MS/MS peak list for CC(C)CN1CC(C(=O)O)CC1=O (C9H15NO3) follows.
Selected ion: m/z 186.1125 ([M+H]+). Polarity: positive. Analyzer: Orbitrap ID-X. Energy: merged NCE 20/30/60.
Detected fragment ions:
41.038 11
55.018 2
56.049 8
57.070 29
84.044 31
86.096 23
112.039 2
130.050 65
140.107 7
186.113 100
